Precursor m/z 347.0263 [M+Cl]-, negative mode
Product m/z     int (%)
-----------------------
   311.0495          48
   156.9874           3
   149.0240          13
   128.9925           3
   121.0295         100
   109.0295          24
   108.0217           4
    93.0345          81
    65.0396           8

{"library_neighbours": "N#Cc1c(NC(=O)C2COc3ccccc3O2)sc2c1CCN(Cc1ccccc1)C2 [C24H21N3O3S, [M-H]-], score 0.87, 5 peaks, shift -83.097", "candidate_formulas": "C16H12N2O3S (+0.1 ppm), C14H14F2N2S2 (+0.8 ppm), C16H9F5O (-1.5 ppm); 37 CHNOPSFCl formulas within 5 ppm", "formula": "C16H12N2O3S", "fragments": "311.0495 C16H11N2O3S-, 149.0240 C8H5O3-, 121.0295 C7H5O2-, 109.0295 C6H5O2-, 93.0345 C6H5O-", "neutral_losses": "ClH (hydrogen chloride) to 311.0495", "smiles": "O=C(Nc1ccc2ncsc2c1)C1COc2ccccc2O1", "instrument": "Orbitrap ID-X, MSn scans merged into one pseudo-MS2", "collision_energy": "NCE 15/20/40/60 merged"}
